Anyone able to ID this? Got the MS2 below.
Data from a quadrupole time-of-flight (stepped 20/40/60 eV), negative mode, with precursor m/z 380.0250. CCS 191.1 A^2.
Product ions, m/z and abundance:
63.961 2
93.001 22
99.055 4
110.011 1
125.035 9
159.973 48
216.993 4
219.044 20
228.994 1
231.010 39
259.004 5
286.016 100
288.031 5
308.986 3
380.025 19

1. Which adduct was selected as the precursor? [M-H]-
2. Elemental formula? C13H17Cl2N3O4S
3. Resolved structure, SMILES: CCS(=O)(=O)NCC(=O)N(C)CC(=O)Nc1ccc(Cl)c(Cl)c1
4. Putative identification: N-{[(3,4-dichlorophenyl)carbamoyl]methyl}-2-ethanesulfonamido-N-methylacetamide
